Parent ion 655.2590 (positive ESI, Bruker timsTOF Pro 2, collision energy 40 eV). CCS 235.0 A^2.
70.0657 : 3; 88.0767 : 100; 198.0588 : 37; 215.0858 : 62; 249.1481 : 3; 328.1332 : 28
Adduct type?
[2M+H]+
What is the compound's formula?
C14H21N3O4S
Resolved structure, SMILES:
CN(c1cccc(CNC(=O)NC2CC(O)C2)c1)S(C)(=O)=O
